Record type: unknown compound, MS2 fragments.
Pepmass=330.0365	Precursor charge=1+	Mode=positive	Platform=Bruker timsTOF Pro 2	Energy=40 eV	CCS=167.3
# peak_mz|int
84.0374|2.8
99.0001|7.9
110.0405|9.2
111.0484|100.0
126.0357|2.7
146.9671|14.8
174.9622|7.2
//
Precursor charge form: [M+H]+. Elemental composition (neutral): C14H13ClFNO3S. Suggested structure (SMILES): CCOc1ccc(Cl)cc1S(=O)(=O)Nc1ccc(F)cc1.
